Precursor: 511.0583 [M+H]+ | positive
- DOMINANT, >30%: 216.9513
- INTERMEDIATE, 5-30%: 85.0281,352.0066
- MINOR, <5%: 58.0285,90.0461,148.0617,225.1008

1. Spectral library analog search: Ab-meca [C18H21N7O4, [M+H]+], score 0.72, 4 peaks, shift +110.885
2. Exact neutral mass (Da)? 510.0513
3. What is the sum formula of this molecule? C18H19IN6O4
4. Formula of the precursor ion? C18H20IN6O4+
5. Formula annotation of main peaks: 352.0066 C12H11IN5+, 216.9513 C7H6I+, 85.0281 C4H5O2+
6. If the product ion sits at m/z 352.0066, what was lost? C6H9NO4
7. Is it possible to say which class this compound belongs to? Nucleosides, nucleotides, and analogues / Purine nucleosides
8. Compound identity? Ib-meca
9. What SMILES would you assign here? CNC(=O)C1OC(n2cnc3c(NCc4cccc(I)c4)ncnc32)C(O)C1O
10. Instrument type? Orbitrap ID-X
11. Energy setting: NCE 60
